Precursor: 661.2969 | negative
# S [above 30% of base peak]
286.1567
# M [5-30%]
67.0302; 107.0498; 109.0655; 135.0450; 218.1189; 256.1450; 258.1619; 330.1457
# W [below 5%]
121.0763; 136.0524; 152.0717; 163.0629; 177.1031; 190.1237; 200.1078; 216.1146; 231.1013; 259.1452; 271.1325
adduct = [2M-H]-
formula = C17H21N3O4
fragments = 330.1457 C17H20N3O4-; 286.1567 C16H20N3O2-; 258.1619 C15H20N3O-; 256.1450 C15H18N3O-; 218.1189 C13H16NO2-; 135.0450 C8H7O2-; 107.0498 C7H7O-; 67.0302 C3H3N2-
smiles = CC(C)c1occc1C(=O)N1CCC(n2cc(C(=O)O)cn2)CC1
instrument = Bruker timsTOF Pro 2
collision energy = 60 eV
ccs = 261.3
